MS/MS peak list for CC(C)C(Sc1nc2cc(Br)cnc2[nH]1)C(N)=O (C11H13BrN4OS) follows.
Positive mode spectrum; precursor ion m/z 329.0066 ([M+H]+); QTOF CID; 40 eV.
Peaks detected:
Ion m/z	Abundance [%]	annotation
83.050	7	C5H7O+
151.021	25
197.968	4
228.930	35
229.938	100	C6H5BrN3S+
241.939	4	C7H5BrN3S+
283.986	63	C10H11BrN3S+
313.977	8
CCS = 165.5
